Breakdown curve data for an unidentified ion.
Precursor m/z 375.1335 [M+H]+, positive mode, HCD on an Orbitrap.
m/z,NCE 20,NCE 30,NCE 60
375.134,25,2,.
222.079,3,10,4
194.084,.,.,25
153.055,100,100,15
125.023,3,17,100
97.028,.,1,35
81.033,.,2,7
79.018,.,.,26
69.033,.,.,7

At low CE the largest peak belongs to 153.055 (C8H9O3+); by high CE, 125.023 (C6H5O3+) is largest.
Question: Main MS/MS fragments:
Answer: 194.084 C13H10N2+; 153.055 C8H9O3+; 125.023 C6H5O3+; 97.028 C5H5O2+; 79.018 C5H3O+
Question: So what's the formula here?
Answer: C22H18N2O4
Question: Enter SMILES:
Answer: CCOC(=O)c1ccc(COc2ccc(-c3cnc4ccccc4n3)cc2)o1
